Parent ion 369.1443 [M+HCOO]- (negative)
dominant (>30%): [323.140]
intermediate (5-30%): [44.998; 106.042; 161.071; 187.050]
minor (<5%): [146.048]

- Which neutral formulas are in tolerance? C12H17FN8O2 (+0.8 ppm), C11H24N4O5S (-2.0 ppm), C9H21ClF4N6 (+2.7 ppm), C17H22F2N2S (-3.3 ppm), C19H20N2O3 (-4.0 ppm); 25 CHNOPSFCl formulas within 5 ppm
- Best-fit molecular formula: C19H20N2O3
- Molecular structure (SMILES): CCOc1ccc(CC(=O)Nc2ccc3c(c2)CC(=O)N3C)cc1
- MS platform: Orbitrap ID-X
- Energy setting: NCE 15/20/60 merged
